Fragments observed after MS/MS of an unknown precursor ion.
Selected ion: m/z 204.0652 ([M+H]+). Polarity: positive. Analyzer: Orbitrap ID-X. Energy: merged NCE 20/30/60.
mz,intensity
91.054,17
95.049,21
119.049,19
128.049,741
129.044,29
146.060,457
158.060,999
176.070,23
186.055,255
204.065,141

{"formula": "C11H9NO3", "smiles": "O=c1c2ccccc2ccn1CC(=O)O", "name": "2-(1-OXOISOQUINOLIN-2(1H)-YL)ACETIC ACID"}
